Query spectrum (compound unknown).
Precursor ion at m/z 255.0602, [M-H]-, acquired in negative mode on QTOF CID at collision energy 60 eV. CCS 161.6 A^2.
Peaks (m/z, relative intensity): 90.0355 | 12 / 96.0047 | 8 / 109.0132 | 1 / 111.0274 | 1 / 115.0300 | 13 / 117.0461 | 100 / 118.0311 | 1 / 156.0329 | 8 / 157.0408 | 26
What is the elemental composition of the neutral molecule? C14H12N2OS. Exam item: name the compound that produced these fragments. N-(4-cyanophenyl)-3-(thiophen-3-yl)propanamide. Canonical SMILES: c1(NC(=O)CCc2ccsc2)ccc(C#N)cc1.
